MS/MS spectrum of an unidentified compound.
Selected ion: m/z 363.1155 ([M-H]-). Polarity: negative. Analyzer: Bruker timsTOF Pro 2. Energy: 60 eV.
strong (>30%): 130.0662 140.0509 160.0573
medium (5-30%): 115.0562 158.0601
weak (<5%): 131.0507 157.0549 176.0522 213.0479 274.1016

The [M-H]- assignment implies a neutral mass of 363.1155 + 1.0073 = 364.1228 Da.
With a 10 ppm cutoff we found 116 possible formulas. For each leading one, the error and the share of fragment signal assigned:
C14H17FN8OS -0.6 ppm, 100%
C21H17FN2O3 +1.3 ppm, 100%
C18H18F2N2O4 -1.9 ppm, 100%
C11H15F3N8O3 +2.3 ppm, 100%
C21H17FN2O3 and C18H18F2N2O4 tie on the fragments. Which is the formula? C21H17FN2O3 (+1.3 ppm, RDBE 14).
Assigned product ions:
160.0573 C10H7FN-, loss of C11H9NO3
158.0601 C10H8NO-, loss of C11H8FNO2
140.0509 C10H6N-, loss of C11H10FNO3
130.0662 C9H8N-, loss of C12H8FNO3
Fragment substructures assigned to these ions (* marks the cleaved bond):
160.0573 *c1cc(C)nc2cc(F)ccc12
140.0509 *c1ccc2c(*)cc(C)nc2c1
130.0662 *NC1(*)Cc2ccccc2C1
The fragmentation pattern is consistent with Cc1cc(C(=O)NC2(C(=O)O)Cc3ccccc3C2)c2ccc(F)cc2n1, formula C21H17FN2O3.
